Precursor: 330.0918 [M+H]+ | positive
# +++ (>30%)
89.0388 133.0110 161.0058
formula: C16H15N3O3S
smiles: Cc1noc(C2CC(O)CN2C(=O)c2csc3ccccc23)n1
instrument: Bruker timsTOF Pro 2
collision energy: 60 eV
ccs: 172.8
